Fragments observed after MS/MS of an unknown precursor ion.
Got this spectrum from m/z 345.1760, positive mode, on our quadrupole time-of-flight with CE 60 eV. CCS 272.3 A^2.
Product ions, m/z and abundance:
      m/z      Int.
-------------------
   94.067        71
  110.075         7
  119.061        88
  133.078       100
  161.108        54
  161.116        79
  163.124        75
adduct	[M+H]+
formula	C18H24N4OS
smiles	Cc1csc(C2COCCN2Cc2ccc(N3CCCC3)nc2)n1
